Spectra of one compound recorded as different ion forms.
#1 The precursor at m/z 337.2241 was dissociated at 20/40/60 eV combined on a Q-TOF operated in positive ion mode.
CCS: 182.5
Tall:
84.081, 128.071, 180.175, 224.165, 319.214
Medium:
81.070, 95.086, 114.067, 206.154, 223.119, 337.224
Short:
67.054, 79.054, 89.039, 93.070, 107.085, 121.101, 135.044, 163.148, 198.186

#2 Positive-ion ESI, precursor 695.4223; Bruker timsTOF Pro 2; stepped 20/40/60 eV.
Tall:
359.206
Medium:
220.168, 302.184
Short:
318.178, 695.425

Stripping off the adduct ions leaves 336.2168 from 337.2241 as [M+H]+, 336.2165 from 695.4223 as [2M+Na]+.
1. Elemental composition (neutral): C17H28N4O3
2. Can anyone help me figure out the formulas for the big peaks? from the [2M+Na]+ precursor, 359.206 C17H28N4NaO3+; 220.168 C12H23NNaO+
3. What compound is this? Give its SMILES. Cc1nonc1CNC(=O)N1CCCCC1C1CC(C)CCC1O
